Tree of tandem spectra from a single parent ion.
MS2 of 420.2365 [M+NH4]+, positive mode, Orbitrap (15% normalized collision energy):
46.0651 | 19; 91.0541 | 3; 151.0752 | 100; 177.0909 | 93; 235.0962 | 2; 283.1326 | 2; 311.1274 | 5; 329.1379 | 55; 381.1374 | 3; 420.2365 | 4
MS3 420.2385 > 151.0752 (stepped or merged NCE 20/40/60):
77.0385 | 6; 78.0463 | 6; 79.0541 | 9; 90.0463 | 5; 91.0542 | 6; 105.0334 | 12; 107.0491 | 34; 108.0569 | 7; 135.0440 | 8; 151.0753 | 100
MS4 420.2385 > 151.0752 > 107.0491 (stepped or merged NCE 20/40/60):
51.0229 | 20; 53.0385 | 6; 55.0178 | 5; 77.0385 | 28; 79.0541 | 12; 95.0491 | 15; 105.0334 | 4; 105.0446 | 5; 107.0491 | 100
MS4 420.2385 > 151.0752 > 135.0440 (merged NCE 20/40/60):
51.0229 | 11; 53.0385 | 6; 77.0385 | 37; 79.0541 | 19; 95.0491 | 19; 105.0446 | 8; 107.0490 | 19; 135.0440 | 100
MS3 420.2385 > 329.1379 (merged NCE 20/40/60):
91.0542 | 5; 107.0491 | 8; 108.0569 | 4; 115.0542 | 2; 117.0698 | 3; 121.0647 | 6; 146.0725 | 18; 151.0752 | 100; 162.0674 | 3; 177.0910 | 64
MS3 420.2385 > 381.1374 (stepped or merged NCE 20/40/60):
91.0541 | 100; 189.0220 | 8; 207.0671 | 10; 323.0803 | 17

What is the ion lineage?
C23H34NO6+ -(C14H23NO4)-> C9H11O2+ -(C2H4O)-> C7H7O+
C23H34NO6+ -(C14H23NO4)-> C9H11O2+ -(CH4)-> C8H7O2+
C23H34NO6+ -(C4H13NO)-> C19H21O5+
Write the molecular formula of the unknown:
C23H30O6
Canonical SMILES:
c1cc(OC)c(OC)cc1CCC(O)c1cccc(OCC(=O)OC(C)(C)C)c1
